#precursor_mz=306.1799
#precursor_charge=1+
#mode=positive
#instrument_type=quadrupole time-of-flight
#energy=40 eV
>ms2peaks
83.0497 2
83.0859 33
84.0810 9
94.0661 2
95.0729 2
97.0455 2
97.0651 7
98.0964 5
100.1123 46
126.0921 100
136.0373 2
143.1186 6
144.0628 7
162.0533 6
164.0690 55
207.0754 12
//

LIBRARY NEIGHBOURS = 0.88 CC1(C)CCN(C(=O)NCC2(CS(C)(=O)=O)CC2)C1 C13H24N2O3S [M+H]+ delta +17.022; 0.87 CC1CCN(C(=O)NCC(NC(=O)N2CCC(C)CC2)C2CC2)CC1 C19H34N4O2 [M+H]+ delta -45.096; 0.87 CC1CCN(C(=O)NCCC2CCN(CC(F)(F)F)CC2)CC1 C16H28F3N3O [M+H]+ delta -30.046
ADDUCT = [M+H]+
FORMULA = C14H22F3N3O
GROUPS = secondary amine, urea, piperidine, pyrrolidine, trifluoromethyl
SMILES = C12(CNC(=O)N3CCC(C)CC3)CNCC1(C(F)(F)F)C2
NAME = rac-4-methyl-N-{[(1R,5S)-5-(trifluoromethyl)-3-azabicyclo[3.1.0]hexan-1-yl]methyl}piperidine-1-carboxamide
